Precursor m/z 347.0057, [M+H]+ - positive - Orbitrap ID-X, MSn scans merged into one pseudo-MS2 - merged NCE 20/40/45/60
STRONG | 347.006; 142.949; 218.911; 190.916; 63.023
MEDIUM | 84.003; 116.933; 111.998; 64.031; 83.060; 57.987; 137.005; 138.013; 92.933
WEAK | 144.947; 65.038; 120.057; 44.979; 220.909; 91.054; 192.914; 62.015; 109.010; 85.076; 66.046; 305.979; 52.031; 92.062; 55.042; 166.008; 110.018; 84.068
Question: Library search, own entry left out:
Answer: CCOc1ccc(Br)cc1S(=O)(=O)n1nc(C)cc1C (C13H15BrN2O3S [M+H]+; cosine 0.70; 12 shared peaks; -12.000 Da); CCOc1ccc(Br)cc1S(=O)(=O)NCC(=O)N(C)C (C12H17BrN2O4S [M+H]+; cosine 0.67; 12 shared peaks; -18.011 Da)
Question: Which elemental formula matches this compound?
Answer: C12H15BrN2O3S
Question: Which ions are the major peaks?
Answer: 218.911 C6H4BrO2S+; 190.916 C5H4BrOS+; 142.949 C5H4Br+; 137.005 C7H5OS+; 83.060 C4H7N2+
Question: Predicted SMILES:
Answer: CCOc1ccc(Br)cc1S(=O)(=O)N1CCN=C1C
